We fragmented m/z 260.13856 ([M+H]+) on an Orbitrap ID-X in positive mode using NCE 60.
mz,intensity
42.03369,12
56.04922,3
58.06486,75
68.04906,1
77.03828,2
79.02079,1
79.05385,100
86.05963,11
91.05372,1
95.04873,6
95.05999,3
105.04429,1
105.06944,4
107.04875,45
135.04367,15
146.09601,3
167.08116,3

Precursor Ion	C14H18N3O2+
Fragments	135.04367 C8H7O2+; 107.04875 C7H7O+; 79.05385 C6H7+; 58.06486 C3H8N+; 42.03369 C2H4N+
Formula	C14H17N3O2
Smiles	CN(CCn1cccn1)C(C(=O)O)c1ccccc1
